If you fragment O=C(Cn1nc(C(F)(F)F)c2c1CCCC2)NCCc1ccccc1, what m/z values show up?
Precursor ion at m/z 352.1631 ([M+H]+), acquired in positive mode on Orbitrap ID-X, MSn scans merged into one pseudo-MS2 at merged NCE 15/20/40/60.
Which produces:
51.023	26
79.054	83
95.049	21
103.054	61
105.069	802
132.081	22
161.032	23
203.079	243
334.152	27
352.163	999
